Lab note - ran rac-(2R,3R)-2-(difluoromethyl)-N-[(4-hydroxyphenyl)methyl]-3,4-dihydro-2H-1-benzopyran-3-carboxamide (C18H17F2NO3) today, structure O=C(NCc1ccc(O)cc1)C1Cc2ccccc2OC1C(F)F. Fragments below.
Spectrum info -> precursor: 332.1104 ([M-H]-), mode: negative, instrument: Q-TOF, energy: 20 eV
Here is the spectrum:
[143.050, 82%] [C10H7O-] [163.058, 11%] [186.056, 75%] [C11H8NO2-] [186.061, 14%] [187.048, 3%] [206.062, 100%] [C11H9FNO2-] [226.067, 17%] [252.101, 6%] [C16H14NO2-] [292.098, 24%] [C18H14NO3-] [312.102, 45%] [C18H15FNO3-] [332.109, 3%] [C18H16F2NO3-]
Ion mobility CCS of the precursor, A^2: 179.0
